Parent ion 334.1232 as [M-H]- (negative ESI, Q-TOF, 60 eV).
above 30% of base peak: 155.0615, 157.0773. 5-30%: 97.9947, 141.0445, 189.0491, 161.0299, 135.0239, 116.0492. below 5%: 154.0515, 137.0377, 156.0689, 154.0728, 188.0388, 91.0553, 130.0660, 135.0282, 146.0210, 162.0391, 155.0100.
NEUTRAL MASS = 335.1304
PRECURSOR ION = C16H20N3O3S-
FRAGMENTS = 189.0491 C10H9N2S-, 97.9947 C3H2N2S-
FORMULA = C16H21N3O3S
RDBE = 8
GROUPS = alcohol; methoxy; urea; benzene ring; thiazole
SMILES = COCCC(CO)NC(=O)Nc1ncc(-c2ccccc2C)s1
